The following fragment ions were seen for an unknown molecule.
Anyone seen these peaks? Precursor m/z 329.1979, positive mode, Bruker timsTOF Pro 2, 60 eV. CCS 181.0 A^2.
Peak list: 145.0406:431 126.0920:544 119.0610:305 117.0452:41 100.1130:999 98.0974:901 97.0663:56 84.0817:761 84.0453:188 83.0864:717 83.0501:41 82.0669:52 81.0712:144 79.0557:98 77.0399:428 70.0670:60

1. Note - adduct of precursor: [M+H]+
2. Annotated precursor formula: C18H25N4O2+
3. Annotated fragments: 145.0406 C8H5N2O+, 126.0920 C7H12NO+, 119.0610 C7H7N2+, 100.1130 C6H14N+, 98.0974 C6H12N+, 84.0817 C5H10N+, 83.0864 C6H11+, 77.0399 C6H5+
4. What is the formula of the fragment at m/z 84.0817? C5H10N+
5. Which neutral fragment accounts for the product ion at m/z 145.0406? C10H20N2O
6. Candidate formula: C18H24N4O2
7. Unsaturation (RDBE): 9
8. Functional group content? urea; benzene ring; piperidine
9. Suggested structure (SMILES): CC1CCCN(C(=O)NCC(C)c2nc(-c3ccccc3)no2)C1
10. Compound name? 3-methyl-N-[2-(3-phenyl-1,2,4-oxadiazol-5-yl)propyl]piperidine-1-carboxamide
